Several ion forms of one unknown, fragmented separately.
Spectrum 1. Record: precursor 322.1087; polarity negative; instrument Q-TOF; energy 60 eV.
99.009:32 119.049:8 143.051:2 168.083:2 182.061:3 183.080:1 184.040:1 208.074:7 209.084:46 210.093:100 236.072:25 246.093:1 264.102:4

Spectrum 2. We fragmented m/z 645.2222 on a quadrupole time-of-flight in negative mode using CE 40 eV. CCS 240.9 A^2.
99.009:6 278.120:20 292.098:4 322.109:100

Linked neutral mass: 323.1160 from 322.1087 as [M-H]-; 323.1147 from 645.2222 as [2M-H]-
Q: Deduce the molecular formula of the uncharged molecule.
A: C19H17NO4
Q: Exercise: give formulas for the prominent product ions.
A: from the [2M-H]- precursor, 322.109 C19H16NO4-; 292.098 C18H14NO3-; 278.120 C18H16NO2-; 99.009 C4H3O3-
Q: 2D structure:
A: O=C1CC(C(=O)O)CN1c1cccc(-c2ccc3c(c2)CCO3)c1
